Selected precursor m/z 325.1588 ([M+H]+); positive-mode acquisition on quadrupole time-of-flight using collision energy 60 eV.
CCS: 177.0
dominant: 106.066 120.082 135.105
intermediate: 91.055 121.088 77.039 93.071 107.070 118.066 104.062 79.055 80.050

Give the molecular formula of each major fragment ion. 135.105 C9H13N+; 120.082 C8H10N+; 118.066 C8H8N+; 106.066 C7H8N+; 104.062 C8H8+; 93.071 C7H9+; 91.055 C7H7+; 77.039 C6H5+. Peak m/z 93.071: C7H9+. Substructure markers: 77.039 = phenyl. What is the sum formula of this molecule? C16H24N2O3S. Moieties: aniline nitrogen; sulfonamide; benzene ring; pyrrolidine. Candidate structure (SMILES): Cc1ccc(S(=O)(=O)N2CCC3(CCOC3)C2)cc1N(C)C.
